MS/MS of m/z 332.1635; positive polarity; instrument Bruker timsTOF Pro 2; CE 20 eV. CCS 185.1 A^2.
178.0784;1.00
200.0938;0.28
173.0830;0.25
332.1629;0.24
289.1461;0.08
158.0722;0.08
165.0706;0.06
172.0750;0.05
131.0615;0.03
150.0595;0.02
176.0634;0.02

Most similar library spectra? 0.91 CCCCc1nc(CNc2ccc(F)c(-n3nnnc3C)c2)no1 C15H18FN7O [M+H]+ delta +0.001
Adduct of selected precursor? [M+H]+
So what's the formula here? C15H18FN7O
What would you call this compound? N-[(5-tert-butyl-1,2,4-oxadiazol-3-yl)methyl]-4-fluoro-3-(5-methyl-1H-1,2,3,4-tetrazol-1-yl)aniline
Structure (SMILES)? Cc1nnnn1-c1cc(NCc2noc(C(C)(C)C)n2)ccc1F
